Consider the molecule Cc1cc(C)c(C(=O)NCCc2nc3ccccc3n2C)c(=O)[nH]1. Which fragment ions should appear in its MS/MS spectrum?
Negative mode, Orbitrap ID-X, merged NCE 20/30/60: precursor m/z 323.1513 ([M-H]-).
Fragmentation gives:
Peak m/z	abundance %
41.9979	16
122.0602	12
130.0526	5
145.0759	4
147.0552	24
165.0657	100
323.1500	28
